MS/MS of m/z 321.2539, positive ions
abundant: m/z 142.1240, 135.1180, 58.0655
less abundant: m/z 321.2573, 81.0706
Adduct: [M+H]+
Formula: C19H32N2O2
Precursor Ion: C19H33N2O2+
Smiles: C1C2CC3CC(C2)CC1(NC(=O)CN(C)CC1CCCC1O)C3
Instrument: Orbitrap ID-X
Collision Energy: 45% (normalized)
